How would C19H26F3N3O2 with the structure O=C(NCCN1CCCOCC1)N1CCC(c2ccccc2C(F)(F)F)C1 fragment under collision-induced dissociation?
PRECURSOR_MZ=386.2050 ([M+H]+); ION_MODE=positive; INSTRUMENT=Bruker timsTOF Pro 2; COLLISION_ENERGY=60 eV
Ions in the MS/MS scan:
MEDIUM (5-30%):
164.0440
TALL (above 30% of base peak):
99.0559 [C4H7N2O+] / 143.0824 [C6H11N2O2+] / 159.0423 [C8H6F3+] / 159.0609 [C11H8F+] / 179.0673 / 199.0737 [C11H10F3+] / 285.1217 [C14H16F3N2O+]
Collision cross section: 193.5
